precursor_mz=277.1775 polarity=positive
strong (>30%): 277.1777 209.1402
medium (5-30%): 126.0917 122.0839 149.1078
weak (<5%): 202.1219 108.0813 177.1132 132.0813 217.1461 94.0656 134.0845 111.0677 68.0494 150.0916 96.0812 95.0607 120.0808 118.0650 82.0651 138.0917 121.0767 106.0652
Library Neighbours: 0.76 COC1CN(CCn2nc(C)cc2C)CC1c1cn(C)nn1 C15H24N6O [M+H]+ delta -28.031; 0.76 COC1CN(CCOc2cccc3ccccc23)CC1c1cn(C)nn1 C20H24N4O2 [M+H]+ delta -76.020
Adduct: [M+H]+
Candidate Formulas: C15H23F3O (+0.4 ppm), C13H20N6O (+1.3 ppm), C8H20F4N6 (+6.0 ppm), C12H24N2O5 (+6.2 ppm), C15H29ClS (+8.6 ppm); 12 CHNOPSFCl formulas within 10 ppm
Formula: C13H20N6O
Precursor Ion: C13H21N6O+
Rdbe: 7
Smiles: COC1CN(CCn2cccn2)CC1c1cn(C)nn1
Instrument: Bruker timsTOF Pro 2
Collision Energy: 20 eV
Ccs: 160.9
